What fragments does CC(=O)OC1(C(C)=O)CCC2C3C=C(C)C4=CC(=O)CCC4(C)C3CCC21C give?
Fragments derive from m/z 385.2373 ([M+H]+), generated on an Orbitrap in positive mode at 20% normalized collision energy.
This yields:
mass/charge  Relative %
=========================
224.1561     17
255.1740     18
265.1947     33
267.1740     100
282.1976     18
283.2053     12
325.2159     79
385.2375     22
